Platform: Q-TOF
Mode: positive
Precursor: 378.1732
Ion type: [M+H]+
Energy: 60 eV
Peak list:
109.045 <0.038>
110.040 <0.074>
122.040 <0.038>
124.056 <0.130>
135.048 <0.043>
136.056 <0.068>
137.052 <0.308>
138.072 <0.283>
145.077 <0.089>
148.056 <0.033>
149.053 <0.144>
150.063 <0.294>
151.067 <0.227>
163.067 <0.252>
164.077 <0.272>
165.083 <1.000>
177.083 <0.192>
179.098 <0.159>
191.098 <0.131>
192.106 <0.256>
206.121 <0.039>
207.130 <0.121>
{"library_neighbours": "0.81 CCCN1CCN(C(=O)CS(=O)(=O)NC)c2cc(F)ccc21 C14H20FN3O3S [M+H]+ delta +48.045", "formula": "C21H20FN5O", "precursor_ion": "C21H21FN5O+", "fragments": "192.106 C11H13FN2+, 165.083 C9H10FN2+, 164.077 C9H9FN2+, 163.067 C9H8FN2+, 138.072 C8H9FN+", "smiles": "c1(-c2nnc(CN3CCN(CCC)c4ccc(F)cc43)o2)ccc(C#N)cc1"}
